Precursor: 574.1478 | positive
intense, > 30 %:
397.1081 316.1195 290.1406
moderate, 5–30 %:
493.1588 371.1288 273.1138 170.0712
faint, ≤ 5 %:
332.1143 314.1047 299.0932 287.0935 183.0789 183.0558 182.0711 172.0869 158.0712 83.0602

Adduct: [M+H]+. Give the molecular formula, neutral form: C25H22F3N7O4S. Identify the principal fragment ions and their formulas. 493.1588 C25H20F3N6O2+; 332.1143 C18H14N5O2+; 316.1195 C18H14N5O+; 172.0869 C10H10N3+; 170.0712 C10H8N3+. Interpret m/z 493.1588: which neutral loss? H3NO2S. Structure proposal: CN(c1ccc(NC(=O)Nc2ccc(OC(F)(F)F)cc2)cc1)c1ccnc(Nc2cccc(S(N)(=O)=O)c2)n1. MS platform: Orbitrap ID-X. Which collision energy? 45% (normalized).
